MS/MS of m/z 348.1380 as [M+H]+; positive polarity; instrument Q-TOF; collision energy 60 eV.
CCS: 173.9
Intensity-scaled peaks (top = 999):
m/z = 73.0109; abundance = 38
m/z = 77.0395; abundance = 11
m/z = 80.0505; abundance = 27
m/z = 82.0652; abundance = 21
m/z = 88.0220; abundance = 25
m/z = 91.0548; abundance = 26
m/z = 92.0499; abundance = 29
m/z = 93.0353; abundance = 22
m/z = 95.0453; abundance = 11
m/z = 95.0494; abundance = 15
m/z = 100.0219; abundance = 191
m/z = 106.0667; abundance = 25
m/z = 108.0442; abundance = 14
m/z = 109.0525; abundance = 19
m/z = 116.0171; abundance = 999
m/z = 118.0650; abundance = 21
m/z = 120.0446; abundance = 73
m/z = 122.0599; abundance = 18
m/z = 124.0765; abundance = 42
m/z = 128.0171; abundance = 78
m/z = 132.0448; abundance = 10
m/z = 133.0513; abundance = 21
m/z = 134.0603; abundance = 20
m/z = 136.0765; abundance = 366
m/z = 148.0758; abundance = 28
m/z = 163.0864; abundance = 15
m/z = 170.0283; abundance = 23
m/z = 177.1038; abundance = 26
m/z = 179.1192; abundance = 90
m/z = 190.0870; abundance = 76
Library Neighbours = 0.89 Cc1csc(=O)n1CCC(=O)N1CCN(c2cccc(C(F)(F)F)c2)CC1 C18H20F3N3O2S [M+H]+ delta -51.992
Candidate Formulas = C17H21N3O3S (+1.0 ppm), C15H26NO4PS (-3.7 ppm), C14H20ClF2N5O (-5.0 ppm); 70 CHNOPSFCl formulas within 10 ppm
Formula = C17H21N3O3S
Fragments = 190.0870 C11H12NO2+; 179.1192 C10H15N2O+; 136.0765 C8H10NO+; 128.0171 C5H6NOS+; 124.0765 C7H10NO+; 120.0446 C7H6NO+; 116.0171 C4H6NOS+; 100.0219 C4H6NS+
Smiles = Cc1csc(=O)n1CCC(=O)N1CCN(c2ccccc2O)CC1
